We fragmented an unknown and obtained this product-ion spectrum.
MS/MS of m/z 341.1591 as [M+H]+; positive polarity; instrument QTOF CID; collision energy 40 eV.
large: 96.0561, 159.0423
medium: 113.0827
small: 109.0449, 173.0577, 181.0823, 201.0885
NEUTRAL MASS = 340.1511
PRECURSOR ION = C16H20F3N4O+
FRAGMENTS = 159.0423 C8H6F3+; 113.0827 C4H9N4+; 96.0561 C4H6N3+
FORMULA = C16H19F3N4O
RDBE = 8
GROUPS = amide, benzene ring, trifluoromethyl
SMILES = CCC(Cc1ccc(C(F)(F)F)cc1)C(=O)NC(C)c1nc[nH]n1
